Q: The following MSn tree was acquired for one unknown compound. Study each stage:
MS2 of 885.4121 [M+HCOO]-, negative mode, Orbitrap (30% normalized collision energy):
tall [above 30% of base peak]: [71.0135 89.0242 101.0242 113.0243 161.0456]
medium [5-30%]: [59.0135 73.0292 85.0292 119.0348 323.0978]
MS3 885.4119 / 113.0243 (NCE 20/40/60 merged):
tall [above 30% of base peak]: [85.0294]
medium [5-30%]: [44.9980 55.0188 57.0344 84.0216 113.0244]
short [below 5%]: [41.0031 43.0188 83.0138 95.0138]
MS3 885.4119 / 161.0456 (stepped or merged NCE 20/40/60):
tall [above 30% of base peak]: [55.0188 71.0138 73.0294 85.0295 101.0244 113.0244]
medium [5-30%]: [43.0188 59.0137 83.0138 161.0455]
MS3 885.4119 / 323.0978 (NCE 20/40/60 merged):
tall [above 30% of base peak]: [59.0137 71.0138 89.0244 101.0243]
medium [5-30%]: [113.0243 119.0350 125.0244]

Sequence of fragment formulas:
C43H65O19-, minus C38H60O16 gives C5H5O3-
C43H65O19-, minus C37H56O14 gives C6H9O5-
C43H65O19-, minus C31H46O9 gives C12H19O10-
Question: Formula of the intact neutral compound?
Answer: C42H64O17
Question: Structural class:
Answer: Steroids and steroid derivatives / Steroidal glycosides
Question: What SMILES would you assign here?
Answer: COC1CC(OC2CCC3(C)C(=CCC4C3CCC3(C)C(C5=CC(=O)OC5)CCC43O)C2)OC(C)C1OC1OC(COC2OC(CO)C(O)C(O)C2O)C(O)C(O)C1O
